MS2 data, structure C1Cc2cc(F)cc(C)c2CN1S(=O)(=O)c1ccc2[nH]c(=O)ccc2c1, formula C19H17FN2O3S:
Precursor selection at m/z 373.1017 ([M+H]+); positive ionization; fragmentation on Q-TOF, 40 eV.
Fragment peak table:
msms = {
    127.043: 4,
    128.050: 26,
    133.053: 3,
    144.045: 4,
    145.053: 46,
    146.060: 28,
    149.064: 2,
    161.048: 7,
    162.057: 53,
    164.088: 100,
    210.023: 5,
    237.033: 7,
    373.102: 3
}
